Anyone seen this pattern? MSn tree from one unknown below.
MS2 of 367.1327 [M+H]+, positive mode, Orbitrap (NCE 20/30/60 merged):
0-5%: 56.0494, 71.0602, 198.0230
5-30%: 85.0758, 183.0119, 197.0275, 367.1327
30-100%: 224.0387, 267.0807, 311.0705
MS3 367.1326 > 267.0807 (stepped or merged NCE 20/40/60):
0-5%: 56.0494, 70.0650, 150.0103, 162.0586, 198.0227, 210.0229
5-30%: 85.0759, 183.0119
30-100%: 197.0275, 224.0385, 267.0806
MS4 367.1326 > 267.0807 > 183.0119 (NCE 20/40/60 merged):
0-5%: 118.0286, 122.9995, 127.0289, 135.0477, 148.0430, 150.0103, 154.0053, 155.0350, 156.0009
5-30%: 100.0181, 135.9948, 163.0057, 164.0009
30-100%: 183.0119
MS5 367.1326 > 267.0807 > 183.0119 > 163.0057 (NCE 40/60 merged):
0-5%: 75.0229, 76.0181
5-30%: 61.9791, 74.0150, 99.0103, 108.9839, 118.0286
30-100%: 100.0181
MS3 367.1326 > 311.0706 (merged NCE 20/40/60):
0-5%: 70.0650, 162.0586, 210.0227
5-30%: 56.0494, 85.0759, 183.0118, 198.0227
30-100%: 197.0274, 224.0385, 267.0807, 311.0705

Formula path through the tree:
C17H21ClFN4O2+ -(C5H8O2)-> C12H13ClFN4+ -(C4H8N2)-> C8H5ClFN2+ -(FH)-> C8H4ClN2+
C17H21ClFN4O2+ -(C4H8)-> C13H13ClFN4O2+
1. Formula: C17H20ClFN4O2
2. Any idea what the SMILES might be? CC(C)(C)OC(=O)N1CCN(c2ncnc3c(F)cc(Cl)cc23)CC1
